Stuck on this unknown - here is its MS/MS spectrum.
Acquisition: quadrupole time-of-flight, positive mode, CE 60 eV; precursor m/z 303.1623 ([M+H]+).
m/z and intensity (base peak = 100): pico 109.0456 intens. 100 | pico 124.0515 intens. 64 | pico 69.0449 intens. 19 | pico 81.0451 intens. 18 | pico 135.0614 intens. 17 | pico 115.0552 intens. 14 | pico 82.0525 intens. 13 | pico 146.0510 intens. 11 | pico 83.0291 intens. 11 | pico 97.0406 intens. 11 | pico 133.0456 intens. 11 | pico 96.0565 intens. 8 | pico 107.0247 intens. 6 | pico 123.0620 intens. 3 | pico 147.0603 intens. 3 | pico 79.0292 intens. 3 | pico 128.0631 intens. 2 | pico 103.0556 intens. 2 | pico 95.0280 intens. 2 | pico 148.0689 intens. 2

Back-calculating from [M+H]+, 303.1623 - 1.0073 yields a neutral mass of 302.1550 Da.
23 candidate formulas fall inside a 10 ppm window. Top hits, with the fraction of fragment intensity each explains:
C13H20F2N4O2 -1.4 ppm, 87%
C16H19FN4O +2.4 ppm, 94%
C9H16F2N10 +7.5 ppm, 68%
C13H23FN4OS -8.7 ppm, 88%
Chosen: C16H19FN4O. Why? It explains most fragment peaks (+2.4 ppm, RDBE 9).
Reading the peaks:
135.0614 C9H8F+, loss of C7H12N4O
124.0515 C5H6N3O+, loss of C11H14FN
109.0456 C7H6F+, loss of C9H14N4O; fluorobenzyl
97.0406 C4H5N2O+, loss of C12H15FN2
82.0525 C4H6N2+, loss of C12H14FN2O
81.0451 C4H5N2+, loss of C12H15FN2O
69.0449 C3H5N2+, loss of C13H15FN2O
What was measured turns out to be Cn1cc(NC(=O)N2CCCC2Cc2ccc(F)cc2)cn1, i.e. C16H19FN4O.
